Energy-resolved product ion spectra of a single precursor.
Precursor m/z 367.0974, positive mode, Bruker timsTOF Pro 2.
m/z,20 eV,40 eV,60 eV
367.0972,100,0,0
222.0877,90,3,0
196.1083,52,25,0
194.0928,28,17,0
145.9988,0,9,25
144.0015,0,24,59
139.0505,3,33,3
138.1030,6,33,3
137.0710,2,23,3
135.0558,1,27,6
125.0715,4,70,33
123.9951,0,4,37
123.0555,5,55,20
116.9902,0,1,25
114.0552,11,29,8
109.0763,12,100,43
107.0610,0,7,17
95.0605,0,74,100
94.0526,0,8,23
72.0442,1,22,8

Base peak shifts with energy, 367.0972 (C16H17ClFN4O3+) first, then 95.0605 (C5H7N2+) at the top of the ramp.
{"adduct": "[M+H]+", "fragments": "222.0877 C10H12N3O3+; 196.1083 C9H14N3O2+; 194.0928 C9H12N3O2+; 144.0015 C6H4ClFN+; 139.0505 C6H7N2O2+; 138.1030 C7H12N3+; 137.0710 C7H9N2O+; 135.0558 C7H7N2O+", "formula": "C16H16ClFN4O3", "smiles": "c1ccc(F)c(Cl)c1NC(=O)C1OCC(=O)N(C)C1c1cnn(C)c1"}
